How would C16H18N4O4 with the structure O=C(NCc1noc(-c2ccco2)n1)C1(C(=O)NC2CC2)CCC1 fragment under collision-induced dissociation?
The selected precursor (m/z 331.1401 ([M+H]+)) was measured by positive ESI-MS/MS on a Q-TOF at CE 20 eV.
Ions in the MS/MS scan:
> 30 %: 138.055 230.093 246.088 274.083
5–30 %: 95.013 110.061 166.087 192.041 206.093 212.082 313.130 331.141
